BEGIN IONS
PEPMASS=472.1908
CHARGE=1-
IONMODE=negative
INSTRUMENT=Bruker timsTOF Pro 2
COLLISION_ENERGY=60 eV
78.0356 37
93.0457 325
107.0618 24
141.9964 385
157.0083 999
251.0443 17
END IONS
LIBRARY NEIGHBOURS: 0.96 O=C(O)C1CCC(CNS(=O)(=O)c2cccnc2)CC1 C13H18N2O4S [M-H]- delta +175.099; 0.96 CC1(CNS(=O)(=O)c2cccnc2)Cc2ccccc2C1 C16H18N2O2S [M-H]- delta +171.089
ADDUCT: [M+HCOO]-
NEUTRAL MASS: 427.1930
CANDIDATE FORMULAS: C23H29N3O3S (-0.9 ppm), C14H31FN7O3PS (-1.1 ppm), C17H35Cl2N5OS (-3.1 ppm), C20H30FN3O4S (-3.5 ppm); 123 CHNOPSFCl formulas within 10 ppm
FORMULA: C23H29N3O3S
PRECURSOR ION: C24H30N3O5S-
FRAGMENTS: 157.0083 C5H5N2O2S-, 141.9964 C5H4NO2S-, 78.0356 C5H4N-
RDBE: 11
SMILES: CC(NC(=O)C1CCN(S(=O)(=O)c2cccnc2)CC1)c1ccc2c(c1)CCCC2
